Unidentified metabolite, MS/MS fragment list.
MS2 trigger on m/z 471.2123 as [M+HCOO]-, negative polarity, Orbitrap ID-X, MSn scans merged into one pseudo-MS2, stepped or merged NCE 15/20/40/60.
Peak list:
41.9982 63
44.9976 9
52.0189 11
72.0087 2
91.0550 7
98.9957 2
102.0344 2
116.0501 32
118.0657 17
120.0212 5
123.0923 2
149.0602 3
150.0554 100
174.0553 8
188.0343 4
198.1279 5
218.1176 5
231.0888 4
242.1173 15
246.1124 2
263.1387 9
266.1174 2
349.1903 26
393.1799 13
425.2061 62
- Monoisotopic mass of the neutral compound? 426.2155
- Can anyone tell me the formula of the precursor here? C25H31N2O7-
- Loss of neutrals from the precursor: CH2O2 (formic acid from the adduct) to 425.2061
- Diagnostic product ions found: 41.9982 = cyanate
- From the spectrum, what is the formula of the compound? C24H30N2O5
- Anyone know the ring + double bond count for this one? 11
- What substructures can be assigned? ester, amide, methoxy, benzene ring
- Compound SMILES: c1cc(C(=O)NC(CC(C)C)C(=O)NC(Cc2ccccc2)C(=O)OC)ccc1OC
